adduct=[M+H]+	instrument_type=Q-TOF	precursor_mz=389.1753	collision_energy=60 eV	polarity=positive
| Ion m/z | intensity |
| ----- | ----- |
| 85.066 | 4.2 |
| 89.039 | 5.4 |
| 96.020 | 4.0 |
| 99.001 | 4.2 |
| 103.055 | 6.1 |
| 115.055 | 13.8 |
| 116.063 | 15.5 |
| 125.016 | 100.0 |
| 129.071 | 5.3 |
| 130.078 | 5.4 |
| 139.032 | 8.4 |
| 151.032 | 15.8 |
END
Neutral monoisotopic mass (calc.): 388.1666
What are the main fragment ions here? 151.032 C9H8Cl+, 139.032 C8H8Cl+, 125.016 C7H6Cl+, 116.063 C9H8+, 115.055 C9H7+
m/z 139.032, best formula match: C8H8Cl+
Mass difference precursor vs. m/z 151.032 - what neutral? C11H18N4O2
What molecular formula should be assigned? C20H25ClN4O2
Detected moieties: amide; benzene ring; pyrrolidine; aryl chloride
Name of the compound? 4-{2-[(2-chlorophenyl)methyl]-2-methylpyrrolidine-1-carbonyl}-1-(oxan-4-yl)-1H-1,2,3-triazole
Candidate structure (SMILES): CC1(Cc2ccccc2Cl)CCCN1C(=O)c1cn(C2CCOCC2)nn1
